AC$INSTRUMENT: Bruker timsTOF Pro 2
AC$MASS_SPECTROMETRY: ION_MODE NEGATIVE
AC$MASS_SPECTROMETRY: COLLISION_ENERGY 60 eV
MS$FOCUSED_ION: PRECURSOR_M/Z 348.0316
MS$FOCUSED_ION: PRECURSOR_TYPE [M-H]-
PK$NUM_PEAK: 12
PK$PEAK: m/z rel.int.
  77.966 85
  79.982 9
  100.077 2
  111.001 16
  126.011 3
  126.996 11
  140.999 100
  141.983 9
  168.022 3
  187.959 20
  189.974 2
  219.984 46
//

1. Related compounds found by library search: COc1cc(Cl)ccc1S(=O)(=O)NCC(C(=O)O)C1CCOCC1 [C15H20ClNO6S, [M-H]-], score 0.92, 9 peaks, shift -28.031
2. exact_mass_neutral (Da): 349.0387
3. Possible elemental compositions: C13H16ClNO6S (+0.5 ppm), C20H9F2NOS (+4.5 ppm), C20H7N5S (-9.6 ppm); 119 CHNOPSFCl formulas within 10 ppm
4. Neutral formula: C13H16ClNO6S
5. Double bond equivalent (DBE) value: 6
6. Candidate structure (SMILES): COc1ccc(Cl)cc1S(=O)(=O)N1CCCC(O)(C(=O)O)C1
7. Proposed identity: 1-(5-chloro-2-methoxybenzenesulfonyl)-3-hydroxypiperidine-3-carboxylic acid
